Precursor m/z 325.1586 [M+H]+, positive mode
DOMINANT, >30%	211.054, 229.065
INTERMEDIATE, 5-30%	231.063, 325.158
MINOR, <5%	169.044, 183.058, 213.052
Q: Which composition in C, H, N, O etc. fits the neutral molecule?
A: C16H24N2O3S
Q: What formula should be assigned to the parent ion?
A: C16H25N2O3S+
Q: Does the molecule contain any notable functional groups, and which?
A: ester; thioether; pyrimidine
Q: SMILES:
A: CSc1nc(C)c(CCC(=O)OC2CCCCCC2)c(=O)[nH]1
Q: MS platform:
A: Bruker timsTOF Pro 2
Q: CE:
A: 20 eV
Q: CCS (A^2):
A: 184.8
